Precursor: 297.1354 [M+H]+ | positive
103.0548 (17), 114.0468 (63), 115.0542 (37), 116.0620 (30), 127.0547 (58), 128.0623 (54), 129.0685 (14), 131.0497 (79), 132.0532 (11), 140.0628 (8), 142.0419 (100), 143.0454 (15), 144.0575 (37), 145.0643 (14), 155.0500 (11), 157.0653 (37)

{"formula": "C16H16N4O2", "precursor_ion": "C16H17N4O2+", "fragments": "157.0653 C11H9O+; 155.0500 C11H7O+; 131.0497 C9H7O+; 128.0623 C10H8+; 127.0547 C10H7+; 116.0620 C9H8+; 115.0542 C9H7+; 114.0468 C9H6+", "smiles": "COc1ccc2ccc(OCc3nnnn3C3CC3)cc2c1", "name": "1-cyclopropyl-5-{[(7-methoxynaphthalen-2-yl)oxy]methyl}-1H-1,2,3,4-tetrazole", "instrument": "Bruker timsTOF Pro 2", "collision_energy": "60 eV", "ccs": "173.6"}
